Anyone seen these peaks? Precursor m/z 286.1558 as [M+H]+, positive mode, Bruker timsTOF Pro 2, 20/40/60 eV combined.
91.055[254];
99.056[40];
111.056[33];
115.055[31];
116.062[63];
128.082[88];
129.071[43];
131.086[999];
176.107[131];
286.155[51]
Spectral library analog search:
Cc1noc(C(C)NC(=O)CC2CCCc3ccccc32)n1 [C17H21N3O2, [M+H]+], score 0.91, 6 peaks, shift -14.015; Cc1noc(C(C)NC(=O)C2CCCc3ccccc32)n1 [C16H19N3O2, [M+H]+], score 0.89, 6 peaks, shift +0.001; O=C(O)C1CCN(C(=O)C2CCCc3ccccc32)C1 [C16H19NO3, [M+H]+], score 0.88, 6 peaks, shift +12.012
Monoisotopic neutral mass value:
285.1477
Formula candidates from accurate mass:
C13H20FN3O3 (-1.2 ppm), C16H19N3O2 (+2.8 ppm), C10H21F2N3O4 (-5.2 ppm), C11H25FNO4P (-7.0 ppm); 21 CHNOPSFCl formulas within 10 ppm
Formula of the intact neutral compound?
C16H19N3O2
Major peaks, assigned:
176.107 C11H14NO+; 131.086 C10H11+; 128.082 C5H10N3O+; 116.062 C9H8+; 91.055 C7H7+
Anyone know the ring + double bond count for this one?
9
Which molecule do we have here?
N-[2-(3-methyl-1,2,4-oxadiazol-5-yl)ethyl]-1,2,3,4-tetrahydronaphthalene-1-carboxamide
Propose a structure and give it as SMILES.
Cc1noc(CCNC(=O)C2CCCc3ccccc32)n1
